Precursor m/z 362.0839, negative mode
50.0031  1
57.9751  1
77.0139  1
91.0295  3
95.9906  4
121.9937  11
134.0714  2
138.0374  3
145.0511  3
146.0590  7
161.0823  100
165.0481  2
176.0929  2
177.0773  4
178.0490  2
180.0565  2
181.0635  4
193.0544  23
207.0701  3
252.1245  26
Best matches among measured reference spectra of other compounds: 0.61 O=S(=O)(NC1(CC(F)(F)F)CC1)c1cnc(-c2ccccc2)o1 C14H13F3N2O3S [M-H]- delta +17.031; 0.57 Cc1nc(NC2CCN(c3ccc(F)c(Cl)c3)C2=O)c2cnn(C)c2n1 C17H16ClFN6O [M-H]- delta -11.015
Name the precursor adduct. [M+Cl]-
MONOISOTOPIC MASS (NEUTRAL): 327.1154
From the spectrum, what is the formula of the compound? C16H17N5OS
Precursor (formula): C16H17ClN5OS-
What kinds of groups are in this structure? amide, thioether, benzene ring
Please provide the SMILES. c12ccc(SCC(=O)Nc3ccccc3)nn1c(C(C)C)nn2
Instrument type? Orbitrap ID-X
Energy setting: NCE 60%
